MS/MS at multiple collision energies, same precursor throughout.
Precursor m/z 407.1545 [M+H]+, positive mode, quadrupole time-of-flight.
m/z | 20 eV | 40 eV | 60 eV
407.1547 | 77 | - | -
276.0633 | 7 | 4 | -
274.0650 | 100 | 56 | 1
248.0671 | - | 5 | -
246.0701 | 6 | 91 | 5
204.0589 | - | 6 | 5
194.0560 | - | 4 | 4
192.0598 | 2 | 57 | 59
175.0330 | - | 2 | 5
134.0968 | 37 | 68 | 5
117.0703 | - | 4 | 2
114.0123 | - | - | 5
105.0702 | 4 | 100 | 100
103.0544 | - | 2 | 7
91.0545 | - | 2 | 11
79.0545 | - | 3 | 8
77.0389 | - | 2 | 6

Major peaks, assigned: 246.0701 C12H12N3OS+; 192.0598 C9H10N3S+; 134.0968 C9H12N+; 105.0702 C8H9+; 91.0545 C7H7+
Predicted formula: C22H22N4O2S
Structure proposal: O=C(Nc1nnc(Cc2ccccc2)s1)C1CC(=O)N(CCc2ccccc2)C1
